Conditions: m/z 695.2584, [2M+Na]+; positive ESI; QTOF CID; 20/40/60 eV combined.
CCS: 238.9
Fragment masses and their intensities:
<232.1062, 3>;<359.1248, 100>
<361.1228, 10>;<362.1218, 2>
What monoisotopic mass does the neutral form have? 336.1353
What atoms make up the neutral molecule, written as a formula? C16H21ClN4O2
In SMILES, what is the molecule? CN(Cc1cc(Cl)cn1C)C(=O)C1CCCOC1c1ncc[nH]1
